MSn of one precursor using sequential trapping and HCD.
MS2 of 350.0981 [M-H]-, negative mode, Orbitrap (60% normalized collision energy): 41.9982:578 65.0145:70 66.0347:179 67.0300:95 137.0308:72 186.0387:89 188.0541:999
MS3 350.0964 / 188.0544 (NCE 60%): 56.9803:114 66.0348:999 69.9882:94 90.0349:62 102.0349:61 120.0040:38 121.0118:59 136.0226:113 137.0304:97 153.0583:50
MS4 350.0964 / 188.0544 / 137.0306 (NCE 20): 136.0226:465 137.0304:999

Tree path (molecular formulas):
C19H16N3O2S-, minus C8H6N2O2 gives C11H10NS-, minus C4H3 gives C7H7NS-
Elemental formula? C19H17N3O2S
Annotation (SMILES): NC(=O)c1cccc(NC(=O)c2c(-n3cccc3)sc3c2CCC3)c1
